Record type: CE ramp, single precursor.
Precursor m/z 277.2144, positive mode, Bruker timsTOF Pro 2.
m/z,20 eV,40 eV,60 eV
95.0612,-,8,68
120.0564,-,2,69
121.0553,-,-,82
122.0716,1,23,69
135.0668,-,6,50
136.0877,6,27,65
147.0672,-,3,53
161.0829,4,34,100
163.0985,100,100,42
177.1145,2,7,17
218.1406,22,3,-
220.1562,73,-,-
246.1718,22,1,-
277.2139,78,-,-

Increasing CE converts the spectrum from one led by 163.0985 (C8H11N4+) to one led by 161.0829 (C8H9N4+).
Q: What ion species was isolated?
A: [M+H]+
Q: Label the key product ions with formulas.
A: 246.1718 C13H20N5+; 220.1562 C11H18N5+; 218.1406 C11H16N5+; 177.1145 C9H13N4+; 163.0985 C8H11N4+; 161.0829 C8H9N4+; 147.0672 C7H7N4+; 136.0877 C7H10N3+
Q: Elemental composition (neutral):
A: C14H24N6
Q: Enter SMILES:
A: CN1CCN(c2nccnc2N2CCN(C)CC2)CC1
